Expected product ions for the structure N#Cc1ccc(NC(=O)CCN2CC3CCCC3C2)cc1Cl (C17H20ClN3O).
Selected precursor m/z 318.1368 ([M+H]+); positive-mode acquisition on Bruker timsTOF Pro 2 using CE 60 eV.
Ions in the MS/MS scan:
mz=77.039 | I=2 | label=C6H5+
mz=79.055 | I=10 | label=C6H7+
mz=81.070 | I=27 | label=C6H9+
mz=93.070 | I=5 | label=C7H9+
mz=95.086 | I=33 | label=C7H11+
mz=124.113 | I=100 | label=C8H14N+
